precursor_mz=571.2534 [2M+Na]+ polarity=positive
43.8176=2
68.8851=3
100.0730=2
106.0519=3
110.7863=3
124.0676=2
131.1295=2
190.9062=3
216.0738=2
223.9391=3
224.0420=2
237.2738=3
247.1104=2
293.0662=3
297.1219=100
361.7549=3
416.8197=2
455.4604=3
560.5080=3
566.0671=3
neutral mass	274.1317
formula	C15H18N2O3
smiles	COc1ccc(-c2noc(CC3(O)CCCC3)n2)cc1
instrument	Bruker timsTOF Pro 2
collision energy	20 eV
ccs	250.4
